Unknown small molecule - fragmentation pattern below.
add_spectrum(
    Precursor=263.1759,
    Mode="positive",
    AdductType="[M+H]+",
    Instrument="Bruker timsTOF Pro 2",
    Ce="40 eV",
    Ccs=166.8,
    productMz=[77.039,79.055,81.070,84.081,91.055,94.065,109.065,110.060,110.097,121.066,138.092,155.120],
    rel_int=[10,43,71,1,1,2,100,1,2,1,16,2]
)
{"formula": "C15H22N2O2", "name": "N-{6-oxo-5-azaspiro[3.5]nonan-9-yl}bicyclo[3.1.0]hexane-6-carboxamide", "smiles": "N1C(=O)CCC(NC(=O)C2C3CCCC32)C12CCC2"}
